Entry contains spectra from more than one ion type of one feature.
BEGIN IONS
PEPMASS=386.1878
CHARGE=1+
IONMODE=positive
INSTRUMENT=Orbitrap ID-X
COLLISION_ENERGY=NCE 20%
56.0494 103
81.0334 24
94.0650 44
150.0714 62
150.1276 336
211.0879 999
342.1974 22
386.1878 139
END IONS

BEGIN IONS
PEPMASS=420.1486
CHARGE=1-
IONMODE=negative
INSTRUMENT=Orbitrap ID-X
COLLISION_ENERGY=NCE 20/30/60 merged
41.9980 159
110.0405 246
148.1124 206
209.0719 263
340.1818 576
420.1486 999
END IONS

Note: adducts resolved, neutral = 385.1805 from 386.1878 as [M+H]+; 385.1792 from 420.1486 as [M+Cl]-.
- Neutral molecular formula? C21H24FN3O3
- What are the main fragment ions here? from the [M+H]+ precursor, 211.0879 C10H12FN2O2+, 150.1276 C10H16N+, 150.0714 C9H9FN+, 94.0650 C6H8N+, 56.0494 C3H6N+
- Deduced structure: c1(F)ccc(N2CC(CNC(=O)Nc3ccc(C(C)(C)C)cc3)OC2=O)cc1
